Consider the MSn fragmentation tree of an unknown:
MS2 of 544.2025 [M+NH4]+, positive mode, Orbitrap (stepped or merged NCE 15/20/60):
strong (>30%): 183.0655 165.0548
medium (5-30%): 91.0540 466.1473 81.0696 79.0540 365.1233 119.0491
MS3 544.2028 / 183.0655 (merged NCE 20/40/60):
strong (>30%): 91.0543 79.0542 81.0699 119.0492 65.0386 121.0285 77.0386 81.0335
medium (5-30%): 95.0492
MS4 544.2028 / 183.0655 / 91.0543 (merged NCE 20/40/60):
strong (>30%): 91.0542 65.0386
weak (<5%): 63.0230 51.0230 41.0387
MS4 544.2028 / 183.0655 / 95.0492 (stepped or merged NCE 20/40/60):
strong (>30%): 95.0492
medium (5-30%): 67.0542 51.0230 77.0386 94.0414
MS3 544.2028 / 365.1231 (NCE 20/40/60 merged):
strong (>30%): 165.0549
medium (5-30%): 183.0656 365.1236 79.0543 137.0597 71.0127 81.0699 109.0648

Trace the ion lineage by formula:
C24H34NO13+, minus C15H23NO9 gives C9H11O4+, minus C2H4O4 gives C7H7+
C24H34NO13+, minus C15H23NO9 gives C9H11O4+, minus C3H4O3 gives C6H7O+
C24H34NO13+, minus C6H13NO5 gives C18H21O8+
1. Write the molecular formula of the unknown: C24H30O13
2. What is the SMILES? COc1ccc(C(=O)OC2C3C=COC(OC4OC(CO)C(O)C(O)C4O)C3C3(CO)OC23)cc1OC
3. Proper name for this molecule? 6-O-Veratroylcatalpol
4. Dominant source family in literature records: Plantaginaceae
